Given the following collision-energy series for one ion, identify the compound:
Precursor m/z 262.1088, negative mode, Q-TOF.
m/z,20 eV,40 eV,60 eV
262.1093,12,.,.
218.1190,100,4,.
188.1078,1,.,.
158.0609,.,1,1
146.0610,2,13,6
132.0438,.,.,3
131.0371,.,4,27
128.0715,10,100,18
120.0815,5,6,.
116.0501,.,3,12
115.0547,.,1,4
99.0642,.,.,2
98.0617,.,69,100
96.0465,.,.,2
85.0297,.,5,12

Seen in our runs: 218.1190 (C13H16NO2-) tops the low-energy scan, 98.0617 (C5H8NO-) tops the high-energy scan.
How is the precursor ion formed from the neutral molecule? [M-H]-
Determine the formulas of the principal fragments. 218.1190 C13H16NO2-; 146.0610 C9H8NO-; 128.0715 C6H10NO2-; 116.0501 C8H6N-; 98.0617 C5H8NO-; 85.0297 C4H5O2-
What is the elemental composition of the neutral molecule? C14H17NO4
Name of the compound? 2-methyl-3-(N-methyloxolane-3-amido)benzoic acid
Compound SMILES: Cc1c(C(=O)O)cccc1N(C)C(=O)C1CCOC1
